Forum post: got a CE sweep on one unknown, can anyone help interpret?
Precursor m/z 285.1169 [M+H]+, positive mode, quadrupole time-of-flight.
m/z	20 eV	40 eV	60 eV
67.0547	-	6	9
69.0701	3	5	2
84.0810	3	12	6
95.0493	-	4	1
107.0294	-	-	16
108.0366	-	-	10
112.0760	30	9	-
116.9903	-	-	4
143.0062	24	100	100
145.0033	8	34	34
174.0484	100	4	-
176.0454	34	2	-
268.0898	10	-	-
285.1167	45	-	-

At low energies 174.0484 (C8H10ClFN+) dominates the spectrum; 143.0062 (C7H5ClF+) does so at high energies.
{"fragments": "174.0484 C8H10ClFN+, 143.0062 C7H5ClF+, 112.0760 C6H10NO+, 108.0366 C7H5F+, 107.0294 C7H4F+, 84.0810 C5H10N+", "formula": "C14H18ClFN2O", "smiles": "CN(Cc1ccc(F)cc1Cl)C(=O)C1CCCC1N"}
